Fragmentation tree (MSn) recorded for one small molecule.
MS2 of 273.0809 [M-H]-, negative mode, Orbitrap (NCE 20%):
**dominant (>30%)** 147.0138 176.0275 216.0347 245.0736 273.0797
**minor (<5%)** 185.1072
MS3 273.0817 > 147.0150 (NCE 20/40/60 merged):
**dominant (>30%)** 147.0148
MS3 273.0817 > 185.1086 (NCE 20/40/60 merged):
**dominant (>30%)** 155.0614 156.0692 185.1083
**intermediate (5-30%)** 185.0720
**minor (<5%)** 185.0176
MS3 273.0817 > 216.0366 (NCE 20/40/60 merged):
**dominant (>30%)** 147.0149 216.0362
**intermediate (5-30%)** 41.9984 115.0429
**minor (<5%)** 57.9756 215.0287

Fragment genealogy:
C13H13N4OS- -(C2H5N2)-> C11H8N2OS-
FORMULA: C13H14N4OS
SMILES: O=C(Nc1snnc1-c1ccccc1)C1CCCN1
